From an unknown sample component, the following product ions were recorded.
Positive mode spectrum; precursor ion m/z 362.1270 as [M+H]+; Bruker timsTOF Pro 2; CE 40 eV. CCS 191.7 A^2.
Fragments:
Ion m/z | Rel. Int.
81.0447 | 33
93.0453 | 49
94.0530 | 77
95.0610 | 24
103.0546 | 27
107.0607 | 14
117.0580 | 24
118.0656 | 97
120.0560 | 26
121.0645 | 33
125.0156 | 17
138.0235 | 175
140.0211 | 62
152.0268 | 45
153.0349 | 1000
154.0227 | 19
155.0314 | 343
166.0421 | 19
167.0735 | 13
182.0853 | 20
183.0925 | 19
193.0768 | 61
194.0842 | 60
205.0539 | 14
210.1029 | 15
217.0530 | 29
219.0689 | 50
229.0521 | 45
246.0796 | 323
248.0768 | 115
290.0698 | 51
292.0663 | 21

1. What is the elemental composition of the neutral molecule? C18H20ClN3O3
2. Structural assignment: CC1(C)COC(c2cccc(Cl)c2)CN1Cc1cnc(C(=O)O)cn1
